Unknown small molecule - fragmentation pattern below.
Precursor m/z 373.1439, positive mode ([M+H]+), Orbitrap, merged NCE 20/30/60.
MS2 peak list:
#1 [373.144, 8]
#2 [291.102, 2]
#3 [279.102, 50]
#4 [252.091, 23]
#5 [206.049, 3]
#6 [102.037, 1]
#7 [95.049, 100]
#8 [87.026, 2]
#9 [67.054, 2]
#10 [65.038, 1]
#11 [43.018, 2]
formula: C17H20N6O2S
groups: amide, aniline nitrogen, thioether, furan, pyrazole, pyrimidine
smiles: Cc1ccc(CNC(=O)c2nc(N3CCSCC3)c3cnn(C)c3n2)o1
name: 1-METHYL-N-[(5-METHYLFURAN-2-YL)METHYL]-4-(THIOMORPHOLIN-4-YL)-1H-PYRAZOLO[3,4-D]PYRIMIDINE-6-CARBOXAMIDE
